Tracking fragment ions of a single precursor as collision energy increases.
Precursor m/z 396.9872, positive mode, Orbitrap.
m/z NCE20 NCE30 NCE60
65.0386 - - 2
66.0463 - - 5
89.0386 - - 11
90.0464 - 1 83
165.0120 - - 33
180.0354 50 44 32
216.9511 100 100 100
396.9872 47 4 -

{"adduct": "[M+H]+", "formula": "C15H13IN2OS", "smiles": "COc1ccc2nc(SCc3cccc(I)c3)[nH]c2c1", "name": "2-{[(3-IODOPHENYL)METHYL]SULFANYL}-5-METHOXY-1H-1,3-BENZODIAZOLE"}
